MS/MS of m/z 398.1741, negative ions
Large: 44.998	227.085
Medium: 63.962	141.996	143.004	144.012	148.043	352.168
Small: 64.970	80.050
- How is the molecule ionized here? [M+HCOO]-
- What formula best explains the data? C17H27N3O3S
- Assigned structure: Cn1cc(S(=O)(=O)N2CCCCC2)cc1C(=O)NC1CCCCC1
- MS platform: Orbitrap ID-X, MSn scans merged into one pseudo-MS2
- CE: merged NCE 15/20/40/60
